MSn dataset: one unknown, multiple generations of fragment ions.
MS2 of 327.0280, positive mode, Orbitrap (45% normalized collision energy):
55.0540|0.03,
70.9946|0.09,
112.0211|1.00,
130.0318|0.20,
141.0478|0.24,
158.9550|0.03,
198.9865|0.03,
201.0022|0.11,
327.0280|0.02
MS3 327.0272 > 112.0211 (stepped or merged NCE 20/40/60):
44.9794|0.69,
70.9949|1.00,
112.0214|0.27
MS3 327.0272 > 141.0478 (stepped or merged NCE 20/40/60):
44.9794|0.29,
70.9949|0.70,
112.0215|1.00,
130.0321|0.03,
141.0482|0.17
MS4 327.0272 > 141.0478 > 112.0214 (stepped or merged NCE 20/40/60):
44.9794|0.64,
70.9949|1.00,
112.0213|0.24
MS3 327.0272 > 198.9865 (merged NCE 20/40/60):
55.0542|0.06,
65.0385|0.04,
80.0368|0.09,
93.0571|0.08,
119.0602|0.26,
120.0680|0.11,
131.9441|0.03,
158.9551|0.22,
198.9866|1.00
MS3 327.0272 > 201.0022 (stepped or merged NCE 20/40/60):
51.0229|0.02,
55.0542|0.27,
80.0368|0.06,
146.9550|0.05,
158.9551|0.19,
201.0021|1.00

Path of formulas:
C12H16BrN4S+ -(C7H10BrN3)-> C5H6NS+
C12H16BrN4S+ -(C6H7BrN2)-> C6H9N2S+ -(CH3N)-> C5H6NS+
C12H16BrN4S+ -(C5H8N2S)-> C7H8BrN2+
C12H16BrN4S+ -(C5H6N2S)-> C7H10BrN2+
- which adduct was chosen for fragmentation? [M+H]+
- Elemental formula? C12H15BrN4S
- Can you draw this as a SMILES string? Brc1cnn(CC2CN(Cc3csc(C)n3)C2)c1
